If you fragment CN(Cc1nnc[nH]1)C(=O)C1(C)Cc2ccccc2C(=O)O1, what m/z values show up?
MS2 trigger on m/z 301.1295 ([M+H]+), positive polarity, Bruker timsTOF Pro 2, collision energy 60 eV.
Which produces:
115.0547:100
143.0499:33
91.0545:15
117.0702:8
70.0400:8
82.0402:8
89.0387:7
105.0701:6
77.0388:4
133.0289:4
145.0651:3
133.0650:3
79.0543:2
